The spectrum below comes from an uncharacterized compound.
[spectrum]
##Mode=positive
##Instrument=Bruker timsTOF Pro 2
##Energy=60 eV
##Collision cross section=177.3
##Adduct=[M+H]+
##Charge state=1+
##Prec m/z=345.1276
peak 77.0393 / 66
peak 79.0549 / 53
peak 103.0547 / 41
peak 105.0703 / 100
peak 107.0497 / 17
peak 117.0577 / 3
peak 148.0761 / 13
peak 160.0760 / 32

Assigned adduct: [M+H]+. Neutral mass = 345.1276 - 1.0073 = 344.1203 Da.
Only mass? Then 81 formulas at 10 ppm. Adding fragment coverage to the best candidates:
C18H18ClFN4 -0.2 ppm, 100%
C18H20N2O3S +2.5 ppm, 100%
C10H16N8O6 +3.0 ppm, 100%
C14H20N2O8 -4.8 ppm, 100%
Explained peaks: C18H20N2O3S ties C10H16N8O6. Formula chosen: C18H20N2O3S (+2.5 ppm, RDBE 10).
Fragment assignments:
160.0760 C10H10NO+, loss of C8H11NO2S
148.0761 C9H10NO+, loss of C9H11NO2S
117.0577 C8H7N+, loss of C10H14NO3S
105.0703 C8H9+, loss of C10H12N2O3S
103.0547 C8H7+, loss of C10H14N2O3S
79.0549 C6H7+, loss of C12H14N2O3S
77.0393 C6H5+, loss of C12H16N2O3S; phenyl
Fragmentation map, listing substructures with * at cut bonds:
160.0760 *CCc1nc2c(C)cccc2o1
148.0761 *Cc1nc2c(C)cccc2o1
105.0703 *CCc1ccccc1
103.0547 *CCc1ccccc1
Formula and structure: C18H20N2O3S; Cc1cccc2oc(CCNS(=O)(=O)CCc3ccccc3)nc12
